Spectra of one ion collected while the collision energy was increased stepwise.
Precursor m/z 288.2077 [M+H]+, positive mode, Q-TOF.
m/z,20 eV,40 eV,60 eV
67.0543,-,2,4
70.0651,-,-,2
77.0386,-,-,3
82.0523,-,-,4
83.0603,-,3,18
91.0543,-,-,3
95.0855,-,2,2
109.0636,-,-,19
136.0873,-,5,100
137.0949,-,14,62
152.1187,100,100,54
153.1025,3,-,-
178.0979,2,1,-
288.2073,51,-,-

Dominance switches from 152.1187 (C8H14N3+) to 136.0873 (C7H10N3+) across the collision energy range.
Note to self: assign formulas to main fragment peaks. 152.1187 C8H14N3+; 137.0949 C9H13O+; 136.0873 C7H10N3+; 109.0636 C7H9O+. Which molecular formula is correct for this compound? C17H25N3O. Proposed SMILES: Cc1cc(NC(=O)CC(C2CC2)C2CC2)nc(C(C)C)n1.
